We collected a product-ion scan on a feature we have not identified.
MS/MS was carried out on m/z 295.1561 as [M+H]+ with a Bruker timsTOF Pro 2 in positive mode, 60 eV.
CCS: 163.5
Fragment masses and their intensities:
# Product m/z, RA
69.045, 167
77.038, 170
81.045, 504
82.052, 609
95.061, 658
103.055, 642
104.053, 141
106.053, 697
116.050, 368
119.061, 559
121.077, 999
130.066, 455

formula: C17H18N4O
name: 3-(4-cyanophenyl)-N-{5H,6H,7H,8H-imidazo[1,2-a]pyridin-6-yl}propanamide
smiles: N#Cc1ccc(CCC(=O)NC2CCc3nccn3C2)cc1
